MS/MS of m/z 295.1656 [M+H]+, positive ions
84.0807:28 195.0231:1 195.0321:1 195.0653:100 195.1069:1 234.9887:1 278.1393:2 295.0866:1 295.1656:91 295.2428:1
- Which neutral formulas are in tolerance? C15H28ClFS (-0.4 ppm), C8H22N8O2S (-1.1 ppm), C15H22N2O4 (+1.2 ppm); 12 CHNOPSFCl formulas within 5 ppm
- Composition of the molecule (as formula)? C15H22N2O4
- Write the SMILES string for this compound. COc1cc(C(=O)NC2CCCNC2)cc(OC)c1OC
- Molecule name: troxipide
- Instrument: Orbitrap ID-X
- Energy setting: NCE 20
